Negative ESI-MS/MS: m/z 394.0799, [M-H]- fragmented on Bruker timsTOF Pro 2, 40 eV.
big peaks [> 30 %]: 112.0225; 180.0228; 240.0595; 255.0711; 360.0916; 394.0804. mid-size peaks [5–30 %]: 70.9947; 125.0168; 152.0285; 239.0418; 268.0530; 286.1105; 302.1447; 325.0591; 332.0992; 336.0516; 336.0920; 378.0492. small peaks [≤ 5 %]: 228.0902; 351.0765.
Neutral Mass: 395.0875
Precursor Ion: C19H16N5OS2-
Fragments: 378.0492 C18H12N5OS2-, 255.0711 C13H11N4S-, 240.0595 C13H10N3S-, 125.0168 C5H5N2S-, 112.0225 C5H6NS-
Formula: C19H17N5OS2
Rdbe: 14
Groups: amide; benzene ring; imidazole; thiazole
Smiles: s1c(NC(=O)c2nc(C)sc2C)nc(-c2ccccc2)c1-c1nccn1C
